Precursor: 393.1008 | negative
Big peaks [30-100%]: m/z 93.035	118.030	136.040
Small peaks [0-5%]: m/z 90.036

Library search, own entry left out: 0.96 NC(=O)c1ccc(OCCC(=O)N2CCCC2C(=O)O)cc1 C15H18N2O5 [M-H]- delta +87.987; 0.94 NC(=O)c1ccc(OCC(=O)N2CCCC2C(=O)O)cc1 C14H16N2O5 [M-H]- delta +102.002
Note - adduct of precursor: [M-H]-
Suggest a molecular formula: C22H19ClN2O3
Count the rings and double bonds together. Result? 14
Substructures: amide, benzene ring, aryl chloride
SMILES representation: NC(=O)c1ccc(OCC(=O)NC(c2ccccc2)c2ccc(Cl)cc2)cc1
Instrument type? Bruker timsTOF Pro 2
CE: 60 eV
CCS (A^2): 193.3
